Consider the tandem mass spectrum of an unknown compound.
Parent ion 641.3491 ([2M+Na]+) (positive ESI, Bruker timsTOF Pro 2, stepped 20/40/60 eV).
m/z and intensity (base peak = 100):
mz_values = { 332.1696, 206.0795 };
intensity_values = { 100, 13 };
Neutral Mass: 309.1801
Precursor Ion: C28H46N10NaO6+
Formula: C14H23N5O3
Groups: amide; lactam; methoxy
Smiles: CCn1nc(C)nc1NC(=O)CN1CCCCC(OC)C1=O
